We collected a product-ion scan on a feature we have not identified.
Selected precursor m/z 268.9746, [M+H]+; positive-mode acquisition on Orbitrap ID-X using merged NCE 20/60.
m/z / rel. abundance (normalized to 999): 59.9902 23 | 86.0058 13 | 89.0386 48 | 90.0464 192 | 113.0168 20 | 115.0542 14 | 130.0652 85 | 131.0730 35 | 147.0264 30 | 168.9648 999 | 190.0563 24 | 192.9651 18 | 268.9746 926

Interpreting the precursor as [M+H]+ gives M = 268.9746 - 1.0073, i.e. 267.9673 Da.
The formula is C10H9BrN2S (+1.3 ppm, RDBE 7).
Annotated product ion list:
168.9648 C7H6Br+, loss of C3H4N2S
90.0464 C7H6+, loss of C3H4BrN2S
89.0386 C7H5+, loss of C3H5BrN2S
All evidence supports C10H9BrN2S with the connectivity Nc1ncc(Cc2ccc(Br)cc2)s1.
